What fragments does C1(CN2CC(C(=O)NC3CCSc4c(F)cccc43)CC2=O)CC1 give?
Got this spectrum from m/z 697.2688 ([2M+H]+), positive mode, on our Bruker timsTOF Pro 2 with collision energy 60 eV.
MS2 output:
84.081: 0.08 = C5H10N+; 100.039: 0.03 = C4H6NO2+; 112.039: 0.05 = C5H6NO2+; 129.066: 0.19 = C5H9N2O2+; 133.045: 0.03 = C9H6F+; 141.066: 0.05 = C6H9N2O2+; 167.033: 1.00 = C9H8FS+; 169.029: 0.05
